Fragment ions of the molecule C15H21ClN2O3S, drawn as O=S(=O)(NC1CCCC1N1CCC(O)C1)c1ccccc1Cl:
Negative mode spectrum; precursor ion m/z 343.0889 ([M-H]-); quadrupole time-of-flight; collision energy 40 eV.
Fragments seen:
- > 30 %: 126.012, 189.973 [C6H5ClNO2S-], 315.058 [C13H16ClN2O3S-], 343.090 [C15H20ClN2O3S-]
- 5–30 %: 169.134 [C9H17N2O-], 174.963 [C6H4ClO2S-]
- ≤ 5 %: 77.967 [NO2S-], 84.046 [C4H6NO-], 111.001 [C6H4Cl-], 125.003, 126.996, 141.001 [C6H5O2S-], 156.011 [C6H6NO2S-], 192.058, 223.101, 231.082, 256.020 [C11H11ClNO2S-], 287.062 [C12H16ClN2O2S-], 307.112 [C15H19N2O3S-]
